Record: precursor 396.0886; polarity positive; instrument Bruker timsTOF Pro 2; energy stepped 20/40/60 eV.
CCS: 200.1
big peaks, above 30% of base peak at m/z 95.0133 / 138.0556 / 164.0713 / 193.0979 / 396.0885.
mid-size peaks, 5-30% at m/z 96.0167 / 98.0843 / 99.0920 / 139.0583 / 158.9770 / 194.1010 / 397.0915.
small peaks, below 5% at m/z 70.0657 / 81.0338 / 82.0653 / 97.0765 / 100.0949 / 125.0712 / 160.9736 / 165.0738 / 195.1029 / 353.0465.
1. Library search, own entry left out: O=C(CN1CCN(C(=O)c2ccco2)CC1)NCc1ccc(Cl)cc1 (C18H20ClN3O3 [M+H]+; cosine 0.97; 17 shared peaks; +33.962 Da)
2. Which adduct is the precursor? [M+H]+
3. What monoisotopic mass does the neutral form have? 395.0803
4. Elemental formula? C18H19Cl2N3O3
5. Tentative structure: O=C(CN1CCN(C(=O)c2ccco2)CC1)NCc1ccc(Cl)cc1Cl
